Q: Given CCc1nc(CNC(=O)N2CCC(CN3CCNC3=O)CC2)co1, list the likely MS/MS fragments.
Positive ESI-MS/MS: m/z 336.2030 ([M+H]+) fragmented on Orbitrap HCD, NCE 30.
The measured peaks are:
82.065	6	C5H8N+
98.096	14	C6H12N+
99.055	20	C4H7N2O+
110.060	22	C6H8NO+
153.066	18	C7H9N2O2+
167.118	6	C9H15N2O+
184.144	100	C9H18N3O+
186.077	2
210.123	30	C10H16N3O2+
